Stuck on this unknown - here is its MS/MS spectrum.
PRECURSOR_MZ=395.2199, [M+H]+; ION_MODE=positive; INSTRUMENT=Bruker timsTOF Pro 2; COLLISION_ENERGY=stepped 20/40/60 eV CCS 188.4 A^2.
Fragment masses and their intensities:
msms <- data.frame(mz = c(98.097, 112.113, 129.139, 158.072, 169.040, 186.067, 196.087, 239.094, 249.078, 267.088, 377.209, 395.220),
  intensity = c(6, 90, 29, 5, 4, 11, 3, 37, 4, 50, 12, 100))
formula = C21H26N6O2
groups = amide; tertiary amine; benzene ring; pyrrolidine; pyrazole; pyrimidine
smiles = C1(C)CCC(CNC(=O)CCc2nc3c(cnn3-c3ccccc3)c(=O)[nH]2)N1C
